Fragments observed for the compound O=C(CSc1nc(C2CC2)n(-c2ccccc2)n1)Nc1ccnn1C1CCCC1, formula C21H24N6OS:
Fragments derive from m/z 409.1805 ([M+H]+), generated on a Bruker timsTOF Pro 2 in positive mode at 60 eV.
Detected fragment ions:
strong (>30%): 84.056 [C3H6N3+] 91.054 119.061 [C7H7N2+] 134.019 135.025 136.022 148.022 163.033 202.044 [C10H8N3S+] 230.075 [C12H12N3S+]
medium (5-30%): 96.056 [C4H6N3+] 131.062 [C8H7N2+]
Collision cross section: 205.3
